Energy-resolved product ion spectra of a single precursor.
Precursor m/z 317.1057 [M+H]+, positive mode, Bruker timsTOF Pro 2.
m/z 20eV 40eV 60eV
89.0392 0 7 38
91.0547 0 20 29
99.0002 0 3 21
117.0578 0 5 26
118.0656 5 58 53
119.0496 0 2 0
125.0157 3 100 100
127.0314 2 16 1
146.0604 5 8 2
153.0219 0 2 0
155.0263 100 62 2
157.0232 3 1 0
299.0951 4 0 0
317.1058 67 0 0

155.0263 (C8H8ClO+) rules the low-energy spectrum, and 125.0157 (C7H6Cl+) rules the high-energy one.
Identify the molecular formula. C17H17ClN2O2. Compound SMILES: COc1c(Cl)cccc1CNC(=O)C1CCc2cccnc21.
